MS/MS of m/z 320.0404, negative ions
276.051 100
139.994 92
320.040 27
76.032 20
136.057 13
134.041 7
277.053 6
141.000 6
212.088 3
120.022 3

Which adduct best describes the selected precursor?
[M-H]-
Formula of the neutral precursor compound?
C15H12FNO4S
Fragment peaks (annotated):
276.051 C14H11FNO2S-, 139.994 C6H4O2S-, 76.032 C6H4-
What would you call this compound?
4-[(6-fluoro-2,3-dihydro-1H-indol-1-yl)sulfonyl]benzoic acid
Predicted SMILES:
O=C(O)c1ccc(S(=O)(=O)N2CCc3ccc(F)cc32)cc1
Which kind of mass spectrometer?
Bruker timsTOF Pro 2
Which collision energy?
20/40/60 eV combined
CCS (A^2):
173.1
